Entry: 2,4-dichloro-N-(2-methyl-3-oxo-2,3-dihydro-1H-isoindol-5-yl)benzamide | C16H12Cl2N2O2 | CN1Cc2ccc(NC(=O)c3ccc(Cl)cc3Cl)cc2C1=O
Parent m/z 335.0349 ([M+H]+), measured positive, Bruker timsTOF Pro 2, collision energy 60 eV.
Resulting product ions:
strong (>30%): 144.9613 172.9564
medium (5-30%): 108.9843 161.0714 162.0781
weak (<5%): 74.0153 107.0493
